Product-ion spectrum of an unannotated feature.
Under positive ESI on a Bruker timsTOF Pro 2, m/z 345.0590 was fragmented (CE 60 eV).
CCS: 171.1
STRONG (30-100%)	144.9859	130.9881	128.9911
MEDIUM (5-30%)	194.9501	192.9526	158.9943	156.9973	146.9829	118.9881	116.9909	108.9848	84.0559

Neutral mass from [M+H]+: 345.0590 - 1.0073 = 344.0517 Da.
126 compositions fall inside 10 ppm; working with C13H14ClFN4O2S (+2.1 ppm; RDBE 8).
Interpreting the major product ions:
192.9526 C6H3ClFO2S+, loss of C7H12N4
84.0559 C3H6N3+, loss of C10H9ClFNO2S
Cleaved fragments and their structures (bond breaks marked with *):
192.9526 *S(=O)(=O)c1ccc(Cl)cc1F
84.0559 *c1nncn1C
Final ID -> Cn1cnnc1C1CCCN1S(=O)(=O)c1ccc(Cl)cc1F | C13H14ClFN4O2S
